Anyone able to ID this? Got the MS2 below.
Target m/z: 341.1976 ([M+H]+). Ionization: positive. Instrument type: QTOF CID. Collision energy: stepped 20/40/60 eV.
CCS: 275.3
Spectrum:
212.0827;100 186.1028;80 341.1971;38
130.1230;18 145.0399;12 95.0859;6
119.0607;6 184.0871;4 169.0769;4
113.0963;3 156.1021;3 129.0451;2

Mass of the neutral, [M+H]+ basis: 341.1976 - 1.0073 = 340.1903 Da
Accurate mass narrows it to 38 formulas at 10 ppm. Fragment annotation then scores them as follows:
C10H26FN8O2P +0.8 ppm, 92%
C19H24N4O2 +1.2 ppm, 100%
C9H22F2N10O2 +2.3 ppm, 92%
C11H28N6O4S +3.1 ppm, 57%
C12H21FN10O +5.7 ppm, 53%
Final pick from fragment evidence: C19H24N4O2, at +1.2 ppm, RDBE 10.
Annotated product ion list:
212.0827 C12H10N3O+, loss of C7H15NO
186.1028 C11H12N3+, loss of C8H13NO2
145.0399 C8H5N2O+, loss of C11H20N2O
130.1230 C7H16NO+, loss of C12H9N3O
95.0859 C7H11+, loss of C12H14N4O2
Fragment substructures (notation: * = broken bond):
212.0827 *C(=O)Nc1ccc(-c2nccc(C)n2)cc1
186.1028 *Nc1ccc(-c2nccc(C)n2)cc1
145.0399 *CNC(=O)Nc1ccc(*)cc1
130.1230 *NCCC1CCCCO1
Identified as Cc1ccnc(-c2ccc(NC(=O)NCCC3CCCCO3)cc2)n1 (molecular formula C19H24N4O2).
